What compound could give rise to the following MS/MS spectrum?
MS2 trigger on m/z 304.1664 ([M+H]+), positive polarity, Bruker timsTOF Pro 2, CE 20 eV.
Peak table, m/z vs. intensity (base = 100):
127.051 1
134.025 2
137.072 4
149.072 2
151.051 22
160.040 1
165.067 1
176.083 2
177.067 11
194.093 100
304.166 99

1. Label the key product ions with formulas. 194.093 C9H12N3O2+; 177.067 C9H9N2O2+; 151.051 C7H7N2O2+; 137.072 C7H9N2O+
2. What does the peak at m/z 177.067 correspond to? C9H9N2O2+
3. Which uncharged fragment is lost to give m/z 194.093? C7H10O
4. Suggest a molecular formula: C16H21N3O3
5. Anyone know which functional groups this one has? amide, pyrrolidine
6. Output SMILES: CC1(CCC(=O)N2CC3CC2C3c2ocnc2C(N)=O)CC1
